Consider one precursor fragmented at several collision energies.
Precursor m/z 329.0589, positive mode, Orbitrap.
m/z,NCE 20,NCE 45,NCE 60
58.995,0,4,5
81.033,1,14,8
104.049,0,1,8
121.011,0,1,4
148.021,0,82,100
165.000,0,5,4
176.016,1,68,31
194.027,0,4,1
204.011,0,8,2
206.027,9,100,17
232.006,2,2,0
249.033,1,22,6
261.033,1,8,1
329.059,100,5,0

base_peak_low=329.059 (C16H13N2O4S+); base_peak_high=148.021 (C8H6NS+)
Ion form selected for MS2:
[M+H]+
Which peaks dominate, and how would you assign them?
249.033 C11H9N2O3S+, 206.027 C10H8NO2S+, 176.016 C9H6NOS+, 148.021 C8H6NS+, 81.033 C5H5O+
MolecularFormula:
C16H12N2O4S
Report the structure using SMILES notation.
O=C(NCc1ccoc1)c1cnc(-c2ccc3c(c2)OCO3)s1
